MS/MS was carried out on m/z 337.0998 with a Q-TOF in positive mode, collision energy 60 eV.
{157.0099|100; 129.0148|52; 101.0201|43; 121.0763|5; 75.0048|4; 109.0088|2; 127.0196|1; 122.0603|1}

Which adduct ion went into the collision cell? [M+H]+. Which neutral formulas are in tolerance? C16H14F2N2O4 (+1.1 ppm), C10H18FN6O2PS (-2.5 ppm), C15H22Cl2O4 (+9.0 ppm); 95 CHNOPSFCl formulas within 10 ppm. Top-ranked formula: C16H14F2N2O4. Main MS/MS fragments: 157.0099 C7H3F2O2+; 129.0148 C6H3F2O+; 121.0763 C7H9N2+; 101.0201 C5H3F2+. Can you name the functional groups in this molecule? amide, phenol, methoxy, carbamate, benzene ring, aryl fluoride. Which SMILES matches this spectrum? COC(=O)N(C)c1ccc(NC(=O)c2c(F)ccc(O)c2F)cc1.
